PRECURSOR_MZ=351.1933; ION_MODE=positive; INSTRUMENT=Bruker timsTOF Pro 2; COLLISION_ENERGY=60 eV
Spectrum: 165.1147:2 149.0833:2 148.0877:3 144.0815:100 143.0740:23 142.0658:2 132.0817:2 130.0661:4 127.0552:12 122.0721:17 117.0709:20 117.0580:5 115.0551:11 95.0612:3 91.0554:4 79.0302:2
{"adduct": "[M+H]+", "neutral_mass": "350.1855", "precursor_ion": "C19H23N6O+", "formula": "C19H22N6O", "groups": "urea; benzene ring; indole; piperazine", "smiles": "O=C(NCCc1cc2ccccc2[nH]1)N1CCN(c2cnccn2)CC1"}
